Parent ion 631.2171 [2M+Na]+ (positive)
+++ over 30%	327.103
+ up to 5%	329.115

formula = C12H15F3N4O2
instrument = Bruker timsTOF Pro 2
collision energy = 20 eV
ccs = 224.1
